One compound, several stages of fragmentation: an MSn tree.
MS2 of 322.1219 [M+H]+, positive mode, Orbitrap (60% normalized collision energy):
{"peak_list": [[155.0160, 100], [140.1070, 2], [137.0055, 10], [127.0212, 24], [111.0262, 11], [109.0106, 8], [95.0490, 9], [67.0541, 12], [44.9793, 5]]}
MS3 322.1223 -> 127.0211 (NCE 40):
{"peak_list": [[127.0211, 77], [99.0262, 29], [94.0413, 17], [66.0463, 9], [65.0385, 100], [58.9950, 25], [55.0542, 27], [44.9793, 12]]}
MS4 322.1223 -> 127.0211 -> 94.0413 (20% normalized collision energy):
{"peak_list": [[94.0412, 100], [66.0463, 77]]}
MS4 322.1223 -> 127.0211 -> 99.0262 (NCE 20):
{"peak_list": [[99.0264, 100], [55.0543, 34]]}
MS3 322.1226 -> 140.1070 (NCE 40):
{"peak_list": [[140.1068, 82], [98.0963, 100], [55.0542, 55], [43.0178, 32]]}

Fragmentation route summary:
C15H20N3O3S+ -(C9H13N3O2)-> C6H7OS+ -(HS)-> C6H6O+
C15H20N3O3S+ -(C9H13N3O2)-> C6H7OS+ -(CO)-> C5H7S+
Formula	C15H19N3O3S
Smiles	O=C(O)c1cc(CN2CCCC(c3nc(C)no3)C2)c(C)s1
